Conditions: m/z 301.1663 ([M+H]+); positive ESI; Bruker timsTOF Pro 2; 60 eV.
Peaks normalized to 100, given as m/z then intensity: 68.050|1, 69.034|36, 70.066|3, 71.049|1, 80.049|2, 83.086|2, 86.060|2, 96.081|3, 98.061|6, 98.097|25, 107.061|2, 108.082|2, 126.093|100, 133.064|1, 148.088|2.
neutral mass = 300.1586
precursor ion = C16H21N4O2+
fragments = 126.093 C7H12NO+; 98.097 C6H12N+; 98.061 C5H8NO+; 70.066 C4H8N+; 69.034 C4H5O+
diagnostic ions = 70.066 = pyrrolinium (proline/pyrrolidine immonium)
formula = C16H20N4O2
rdbe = 9
groups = amide, lactam, benzene ring, pyrazole
smiles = O=C(Nc1ccc2c(C)n[nH]c2c1)C(CC)N1CCCC1=O
